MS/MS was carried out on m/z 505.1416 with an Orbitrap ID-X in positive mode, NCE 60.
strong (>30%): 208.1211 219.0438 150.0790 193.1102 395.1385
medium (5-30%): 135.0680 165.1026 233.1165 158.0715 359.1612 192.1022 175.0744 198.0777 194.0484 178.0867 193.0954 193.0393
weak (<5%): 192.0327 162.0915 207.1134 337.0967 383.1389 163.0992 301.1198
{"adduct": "[M+H]+", "neutral_mass": "504.1347", "candidate_formulas": "C22H25ClN6O4S (-0.7 ppm), C22H30ClF5OS2 (-0.7 ppm), C15H28Cl2FN8O4P (+2.2 ppm), C22H27F2O9P (-3.5 ppm); 250 CHNOPSFCl formulas within 5 ppm", "formula": "C22H25ClN6O4S", "class": "Organoheterocyclic compounds > Oxazinanes > Morpholines", "smiles": "c1(Nc2nc(Nc3ccc(N4CCOCC4)cc3OC)ncc2Cl)ccccc1NS(C)(=O)=O"}
